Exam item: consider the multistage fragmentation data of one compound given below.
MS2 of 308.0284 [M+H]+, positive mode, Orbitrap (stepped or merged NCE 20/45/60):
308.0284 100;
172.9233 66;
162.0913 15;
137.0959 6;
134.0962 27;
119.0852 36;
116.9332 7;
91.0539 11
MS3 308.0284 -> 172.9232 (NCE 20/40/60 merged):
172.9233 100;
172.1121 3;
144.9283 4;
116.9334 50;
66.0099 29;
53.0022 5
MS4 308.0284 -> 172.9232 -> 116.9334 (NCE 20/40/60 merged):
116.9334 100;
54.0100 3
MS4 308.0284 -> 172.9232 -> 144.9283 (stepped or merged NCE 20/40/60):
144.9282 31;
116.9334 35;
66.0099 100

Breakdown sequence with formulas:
C14H15BrNO2+ -(C9H13N)-> C5H2BrO2+ -(C2O2)-> C3H2Br+
C14H15BrNO2+ -(C9H13N)-> C5H2BrO2+ -(CO)-> C4H2BrO+
formula: C14H14BrNO2
smiles: c1(C)cc(C)c(NC(=O)c2ccc(Br)o2)c(C)c1
name: 5-bromo-N-mesityl-2-furamide
